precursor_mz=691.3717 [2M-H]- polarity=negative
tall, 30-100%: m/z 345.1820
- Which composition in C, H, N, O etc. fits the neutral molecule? C19H26N2O4
- Peak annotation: 345.1820 C19H25N2O4-
- Anyone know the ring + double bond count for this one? 8
- Instrument: Bruker timsTOF Pro 2
- Which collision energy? 20 eV
- CCS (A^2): 257.3
